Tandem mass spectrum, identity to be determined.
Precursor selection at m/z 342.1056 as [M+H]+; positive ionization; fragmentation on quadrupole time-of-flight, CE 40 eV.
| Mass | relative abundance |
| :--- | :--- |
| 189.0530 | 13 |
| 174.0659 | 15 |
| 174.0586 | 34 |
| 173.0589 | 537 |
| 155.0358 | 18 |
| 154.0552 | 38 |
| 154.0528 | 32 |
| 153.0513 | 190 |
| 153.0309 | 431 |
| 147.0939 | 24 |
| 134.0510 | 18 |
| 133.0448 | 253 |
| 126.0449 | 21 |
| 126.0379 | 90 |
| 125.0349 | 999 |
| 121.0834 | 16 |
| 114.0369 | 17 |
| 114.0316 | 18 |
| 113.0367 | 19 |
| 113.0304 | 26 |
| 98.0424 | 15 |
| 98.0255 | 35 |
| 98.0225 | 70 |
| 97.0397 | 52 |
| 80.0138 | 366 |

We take [M+H]+, so the intact neutral weighs 342.1056 - 1.0073 = 341.0983 Da.
formula_candidates=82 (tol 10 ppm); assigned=C15H14F3N3O3; error=-1.2 ppm; rdbe=9
With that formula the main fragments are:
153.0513 C9H7F2+, loss of C6H8FN3O3
153.0309 C6H5N2O3+, loss of C9H10F3N
133.0448 C9H6F+, loss of C6H9F2N3O3
125.0349 C5H5N2O2+, loss of C10H10F3NO
97.0397 C4H5N2O+, loss of C11H10F3NO2
Substructure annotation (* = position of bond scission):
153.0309 *C(=O)Cn1[nH]c(=O)ccc1=O
125.0349 *Cn1[nH]c(=O)ccc1=O
These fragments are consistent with 2-(3,6-dioxo-1,2,3,6-tetrahydropyridazin-1-yl)-N-{1-[4-(trifluoromethyl)phenyl]ethyl}acetamide, C15H14F3N3O3 (CC(NC(=O)Cn1[nH]c(=O)ccc1=O)c1ccc(C(F)(F)F)cc1).
